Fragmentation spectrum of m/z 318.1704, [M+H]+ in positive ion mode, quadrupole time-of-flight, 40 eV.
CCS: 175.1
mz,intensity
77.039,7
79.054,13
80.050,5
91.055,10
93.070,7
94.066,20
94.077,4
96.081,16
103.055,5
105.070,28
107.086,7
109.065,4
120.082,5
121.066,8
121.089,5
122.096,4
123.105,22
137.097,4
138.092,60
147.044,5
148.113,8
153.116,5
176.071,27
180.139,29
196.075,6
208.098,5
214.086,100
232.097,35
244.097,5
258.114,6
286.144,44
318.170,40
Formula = C18H23NO4
Name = 3-(2-{2-methoxy-4-azatricyclo[4.2.1.0,3,7]nonan-4-yl}ethoxy)benzoic acid
Smiles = COC1C2CC3CN(CCOc4cccc(C(=O)O)c4)C1C3C2
